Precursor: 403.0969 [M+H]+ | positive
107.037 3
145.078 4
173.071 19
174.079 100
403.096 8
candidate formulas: C13H24Cl2N4O4S (+0.2 ppm), C19H18N2O6S (+2.7 ppm), C15H22Cl2F2N2O4 (-7.1 ppm); 226 CHNOPSFCl formulas within 10 ppm
formula: C19H18N2O6S
fragments: 174.079 C10H10N2O+, 173.071 C10H9N2O+, 145.078 C9H9N2+
smiles: Cc1cc(S(=O)(=O)Nc2ccc3oc(C4CC4)nc3c2)ccc1OCC(=O)O
instrument: Bruker timsTOF Pro 2
collision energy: 40 eV
ccs: 185.0
